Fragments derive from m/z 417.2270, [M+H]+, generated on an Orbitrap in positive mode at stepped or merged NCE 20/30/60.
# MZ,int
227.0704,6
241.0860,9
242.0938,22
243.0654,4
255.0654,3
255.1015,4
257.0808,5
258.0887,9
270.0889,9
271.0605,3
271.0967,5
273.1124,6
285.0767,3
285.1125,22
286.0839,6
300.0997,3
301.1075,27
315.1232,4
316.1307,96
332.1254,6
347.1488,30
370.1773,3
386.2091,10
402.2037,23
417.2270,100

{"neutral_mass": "416.2199", "formula": "C24H32O6", "rdbe": "9", "np_class": "Shikimates and Phenylpropanoids / Lignans", "groups": "methoxy, benzene ring", "smiles": "COc1cc2c(c(OC)c1OC)-c1c(cc(OC)c(OC)c1OC)CC(C)C(C)C2", "name": "schisandrin A"}
